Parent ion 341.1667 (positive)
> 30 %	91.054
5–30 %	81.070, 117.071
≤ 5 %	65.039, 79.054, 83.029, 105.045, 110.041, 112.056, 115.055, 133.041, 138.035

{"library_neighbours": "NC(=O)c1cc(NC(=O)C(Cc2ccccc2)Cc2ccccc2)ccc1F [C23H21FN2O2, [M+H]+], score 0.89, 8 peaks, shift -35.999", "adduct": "[M+H]+", "formula": "C20H21FN2O2", "precursor_ion": "C20H22FN2O2+", "fragments": "110.041 C6H5FN+; 91.054 C7H7+; 81.070 C6H9+; 79.054 C6H7+", "smiles": "NC(=O)c1cc(NC(=O)C2CCCC2Cc2ccccc2)ccc1F", "instrument": "Bruker timsTOF Pro 2", "collision_energy": "60 eV", "ccs": "179.6"}
